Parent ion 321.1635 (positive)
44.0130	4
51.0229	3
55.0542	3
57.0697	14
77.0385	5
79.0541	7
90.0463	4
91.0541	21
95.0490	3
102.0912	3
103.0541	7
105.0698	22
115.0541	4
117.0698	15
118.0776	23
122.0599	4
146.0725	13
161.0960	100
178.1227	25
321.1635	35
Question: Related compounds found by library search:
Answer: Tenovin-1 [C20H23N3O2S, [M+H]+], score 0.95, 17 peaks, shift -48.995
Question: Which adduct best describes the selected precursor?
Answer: [M+H]+
Question: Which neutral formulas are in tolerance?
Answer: C17H21F5 (-0.4 ppm), C15H18F2N6 (+0.4 ppm), C17H24N2O2S (+1.2 ppm), C22H21FO (-4.4 ppm); 16 CHNOPSFCl formulas within 5 ppm
Question: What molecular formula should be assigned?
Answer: C17H24N2O2S
Question: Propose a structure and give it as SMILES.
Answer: CC(C)(C)c1ccc(C(=O)NC(=S)NCC2CCCO2)cc1
Question: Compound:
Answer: 4-tert-butyl-N-{[(tetrahydro-2-furanylmethyl)amino]carbonothioyl}benzamide
Question: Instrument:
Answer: Orbitrap ID-X, MSn scans merged into one pseudo-MS2
Question: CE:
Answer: stepped or merged NCE 20/30/40/60
